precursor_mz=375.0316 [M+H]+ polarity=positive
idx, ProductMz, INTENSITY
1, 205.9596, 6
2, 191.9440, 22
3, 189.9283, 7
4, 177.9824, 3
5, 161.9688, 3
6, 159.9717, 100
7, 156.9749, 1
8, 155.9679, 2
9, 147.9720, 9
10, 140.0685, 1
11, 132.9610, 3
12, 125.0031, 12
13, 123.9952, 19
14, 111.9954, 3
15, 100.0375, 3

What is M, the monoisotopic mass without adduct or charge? 374.0234. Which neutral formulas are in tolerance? C13H15Cl2F3N2OS (+2.4 ppm), C11H17Cl2F4O3P (+3.9 ppm), C9H15Cl2F3N2O6 (-4.3 ppm), C14H7F5N4OS (-4.7 ppm), C12H7ClN10OS (+7.9 ppm); 202 CHNOPSFCl formulas within 10 ppm. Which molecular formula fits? C13H15Cl2F3N2OS. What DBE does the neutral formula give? 5. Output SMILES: Clc1cc(Cl)cnc1CSCC(=O)N(CC(F)(F)F)C(C)C. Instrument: Bruker timsTOF Pro 2. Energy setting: 60 eV. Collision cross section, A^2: 175.8.
